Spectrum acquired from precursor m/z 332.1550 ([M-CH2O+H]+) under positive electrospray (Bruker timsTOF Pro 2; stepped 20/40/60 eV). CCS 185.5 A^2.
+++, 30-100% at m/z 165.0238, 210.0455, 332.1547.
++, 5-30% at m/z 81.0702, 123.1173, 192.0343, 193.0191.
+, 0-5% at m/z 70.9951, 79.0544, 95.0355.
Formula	C17H23N5O2S
Smiles	CCc1ccc(C(=O)Nc2ncn(CC(=O)N3CCCCCC3)n2)s1
